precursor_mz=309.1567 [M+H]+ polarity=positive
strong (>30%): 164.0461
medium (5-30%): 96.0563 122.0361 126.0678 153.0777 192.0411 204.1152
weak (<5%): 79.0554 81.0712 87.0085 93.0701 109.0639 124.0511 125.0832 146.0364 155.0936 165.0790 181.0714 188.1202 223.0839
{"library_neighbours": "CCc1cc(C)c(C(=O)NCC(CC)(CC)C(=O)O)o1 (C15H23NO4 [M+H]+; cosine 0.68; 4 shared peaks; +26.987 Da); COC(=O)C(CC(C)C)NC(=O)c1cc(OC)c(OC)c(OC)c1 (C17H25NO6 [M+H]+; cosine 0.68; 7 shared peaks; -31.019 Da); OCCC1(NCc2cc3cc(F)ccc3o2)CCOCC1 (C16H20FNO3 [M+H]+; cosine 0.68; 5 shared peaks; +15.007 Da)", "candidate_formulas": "C14H20N4O4 (+3.1 ppm), C12H17FN8O (-4.9 ppm), C16H27Cl2F (+6.6 ppm); 26 CHNOPSFCl formulas within 10 ppm", "formula": "C14H20N4O4", "groups": "carboxylic acid, amide, pyrazole", "smiles": "CNC(=O)Cn1cc(NC(=O)C(C(=O)O)C2CCCC2)cn1", "name": "2-cyclopentyl-2-({1-[(methylcarbamoyl)methyl]-1H-pyrazol-4-yl}carbamoyl)acetic acid", "instrument": "Bruker timsTOF Pro 2", "collision_energy": "40 eV", "ccs": "179.3"}
